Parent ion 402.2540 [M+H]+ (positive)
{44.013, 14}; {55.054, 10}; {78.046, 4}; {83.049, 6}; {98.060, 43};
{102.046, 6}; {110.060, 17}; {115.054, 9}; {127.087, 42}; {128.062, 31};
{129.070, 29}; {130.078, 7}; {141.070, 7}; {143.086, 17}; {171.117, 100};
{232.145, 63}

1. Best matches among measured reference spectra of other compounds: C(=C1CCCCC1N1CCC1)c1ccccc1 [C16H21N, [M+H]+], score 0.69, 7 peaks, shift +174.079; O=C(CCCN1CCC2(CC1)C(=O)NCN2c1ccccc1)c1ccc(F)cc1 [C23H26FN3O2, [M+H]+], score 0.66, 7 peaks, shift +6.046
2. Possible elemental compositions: C26H31N3O (0.0 ppm), C18H33ClFN7 (-0.7 ppm), C18H35N5O3S (+1.7 ppm); 23 CHNOPSFCl formulas within 5 ppm
3. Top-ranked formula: C26H31N3O
4. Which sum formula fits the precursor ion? C26H32N3O+
5. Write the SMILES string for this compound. C1CN(C2CCC3CCCc4cccc2c43)CCC12C(=O)NCN2c1ccccc1
6. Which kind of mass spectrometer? Orbitrap ID-X, MSn scans merged into one pseudo-MS2
7. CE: merged NCE 20/30/40/60
